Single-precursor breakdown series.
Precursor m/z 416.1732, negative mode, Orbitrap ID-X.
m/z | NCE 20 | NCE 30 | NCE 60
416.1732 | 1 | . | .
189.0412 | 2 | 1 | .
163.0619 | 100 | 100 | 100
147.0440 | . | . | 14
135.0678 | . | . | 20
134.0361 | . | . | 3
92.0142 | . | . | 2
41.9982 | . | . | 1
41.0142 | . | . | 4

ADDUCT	[M-H]-
FRAGMENTS	163.0619 C7H7N4O-, 147.0440 C7H5N3O-, 135.0678 C6H7N4-
FORMULA	C23H23N5O3
SMILES	COc1ccc(C(NC(=O)NCc2nc(-c3ccco3)n[nH]2)c2ccc(C)cc2)cc1
